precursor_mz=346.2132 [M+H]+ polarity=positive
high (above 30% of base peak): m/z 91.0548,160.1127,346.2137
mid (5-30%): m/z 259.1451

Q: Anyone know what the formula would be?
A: C19H27N3O3
Q: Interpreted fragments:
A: 259.1451 C15H19N2O2+; 160.1127 C11H14N+; 91.0548 C7H7+
Q: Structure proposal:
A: c1ccccc1CN1CCCC1C(=O)NCCC(=O)N1CCOCC1
Q: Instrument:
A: Bruker timsTOF Pro 2
Q: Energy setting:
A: 20/40/60 eV combined
Q: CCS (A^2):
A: 185.9
